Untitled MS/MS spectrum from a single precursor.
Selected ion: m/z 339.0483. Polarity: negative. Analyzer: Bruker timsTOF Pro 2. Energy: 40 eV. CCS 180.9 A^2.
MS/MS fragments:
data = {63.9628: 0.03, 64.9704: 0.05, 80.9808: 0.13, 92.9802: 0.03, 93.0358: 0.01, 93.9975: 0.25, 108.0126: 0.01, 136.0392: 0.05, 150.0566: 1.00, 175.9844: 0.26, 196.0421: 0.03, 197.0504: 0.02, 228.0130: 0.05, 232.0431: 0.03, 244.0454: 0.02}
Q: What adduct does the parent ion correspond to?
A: [M-H]-
Q: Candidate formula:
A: C14H16N2O4S2
Q: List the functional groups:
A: amide, methoxy, sulfonamide, benzene ring, thiophene
Q: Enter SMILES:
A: CNS(=O)(=O)c1ccc(CNC(=O)c2cccc(OC)c2)s1
